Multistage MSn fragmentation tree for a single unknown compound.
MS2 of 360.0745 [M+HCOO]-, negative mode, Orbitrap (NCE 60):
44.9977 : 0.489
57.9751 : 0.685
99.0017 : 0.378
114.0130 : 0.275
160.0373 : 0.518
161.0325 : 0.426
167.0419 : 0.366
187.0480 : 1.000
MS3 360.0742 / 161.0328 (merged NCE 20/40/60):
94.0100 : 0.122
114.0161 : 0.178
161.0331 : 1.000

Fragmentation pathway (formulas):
C13H13F3N5O2S-, minus C7H9N3O2S gives C6H4F3N2-
Q: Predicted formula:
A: C12H12F3N5S
Q: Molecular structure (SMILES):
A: Cc1nnc(N2CC(Nc3ccc(C(F)(F)F)cn3)C2)s1
